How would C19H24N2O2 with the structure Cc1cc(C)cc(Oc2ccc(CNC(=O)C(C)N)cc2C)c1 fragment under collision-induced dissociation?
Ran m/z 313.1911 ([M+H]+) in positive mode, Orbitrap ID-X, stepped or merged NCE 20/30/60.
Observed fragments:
#m/z (Th)|INTENSITY
79.054|10
103.054|5
105.070|23
123.080|4
157.101|5
167.086|8
169.101|4
182.109|14
197.133|10
225.128|100
240.043|6
